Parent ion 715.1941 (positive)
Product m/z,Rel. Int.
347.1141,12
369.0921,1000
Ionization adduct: [2M+Na]+
Suggest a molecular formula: C14H22N2O4S2
Instrument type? Bruker timsTOF Pro 2
Collision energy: stepped 20/40/60 eV
Collision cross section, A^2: 242.3
